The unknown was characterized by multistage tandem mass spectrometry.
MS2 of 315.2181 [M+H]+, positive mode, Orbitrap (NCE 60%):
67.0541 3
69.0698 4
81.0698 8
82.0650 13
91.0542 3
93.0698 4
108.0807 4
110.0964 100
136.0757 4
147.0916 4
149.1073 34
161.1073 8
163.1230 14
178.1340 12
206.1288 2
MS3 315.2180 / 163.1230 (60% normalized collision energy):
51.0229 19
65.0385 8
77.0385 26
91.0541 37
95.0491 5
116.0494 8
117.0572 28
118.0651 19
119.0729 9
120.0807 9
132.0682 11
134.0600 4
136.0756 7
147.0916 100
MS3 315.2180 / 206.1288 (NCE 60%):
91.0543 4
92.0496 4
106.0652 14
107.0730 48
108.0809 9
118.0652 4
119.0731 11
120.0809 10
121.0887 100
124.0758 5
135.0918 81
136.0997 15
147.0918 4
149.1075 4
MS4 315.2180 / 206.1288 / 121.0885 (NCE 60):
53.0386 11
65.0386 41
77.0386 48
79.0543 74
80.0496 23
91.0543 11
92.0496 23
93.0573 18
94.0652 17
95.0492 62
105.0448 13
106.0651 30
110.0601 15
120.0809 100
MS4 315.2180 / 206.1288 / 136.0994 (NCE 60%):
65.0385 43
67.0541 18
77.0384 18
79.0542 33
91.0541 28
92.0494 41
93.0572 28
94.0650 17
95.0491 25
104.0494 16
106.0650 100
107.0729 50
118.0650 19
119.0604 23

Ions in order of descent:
C18H27N4O+, minus C8H12N2O gives C10H15N2+
C18H27N4O+, minus C7H11N gives C11H16N3O+, minus C3H5N2O gives C8H11N+
C18H27N4O+, minus C7H11N gives C11H16N3O+, minus C3H4NO gives C8H12N2+
1. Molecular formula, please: C18H26N4O
2. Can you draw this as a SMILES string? CN(C)c1nccc2c1CN(C(=O)C13CCCC1NCC3)CC2
